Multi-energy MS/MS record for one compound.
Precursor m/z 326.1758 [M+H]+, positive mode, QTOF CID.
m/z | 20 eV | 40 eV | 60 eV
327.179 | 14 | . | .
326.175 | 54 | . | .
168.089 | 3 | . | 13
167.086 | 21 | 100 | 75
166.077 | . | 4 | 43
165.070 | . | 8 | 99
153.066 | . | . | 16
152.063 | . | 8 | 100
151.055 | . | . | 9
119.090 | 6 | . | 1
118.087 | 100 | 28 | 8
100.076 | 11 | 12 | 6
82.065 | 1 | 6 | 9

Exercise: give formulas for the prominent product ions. 167.086 C13H11+; 165.070 C13H9+; 118.087 C5H12NO2+; 100.076 C5H10NO+. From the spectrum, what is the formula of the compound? C20H23NO3. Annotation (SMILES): O=C(CC(c1ccccc1)c1ccccc1)N1CC(O)CC1CO.
